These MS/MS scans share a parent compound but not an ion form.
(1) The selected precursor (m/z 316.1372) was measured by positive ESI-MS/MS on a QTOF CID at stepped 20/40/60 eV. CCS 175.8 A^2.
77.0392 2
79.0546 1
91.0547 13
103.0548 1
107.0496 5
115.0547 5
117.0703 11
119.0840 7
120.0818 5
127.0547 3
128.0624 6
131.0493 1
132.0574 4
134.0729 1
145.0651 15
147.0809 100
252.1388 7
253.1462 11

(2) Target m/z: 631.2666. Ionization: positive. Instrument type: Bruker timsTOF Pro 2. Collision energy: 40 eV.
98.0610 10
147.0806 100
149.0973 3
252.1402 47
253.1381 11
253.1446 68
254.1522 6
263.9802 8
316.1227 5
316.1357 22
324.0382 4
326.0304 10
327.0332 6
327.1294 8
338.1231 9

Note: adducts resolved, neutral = 315.1299 from 316.1372 as [M+H]+, 315.1297 from 631.2666 as [2M+H]+.
What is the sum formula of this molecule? C18H21NO2S
Key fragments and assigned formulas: from the [2M+H]+ precursor, 316.1357 C18H22NO2S+, 254.1522 C17H20NO+, 147.0806 C10H11O+
Tentative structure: CS(=O)Cc1cccc(NCCc2ccc3c(c2)CCO3)c1
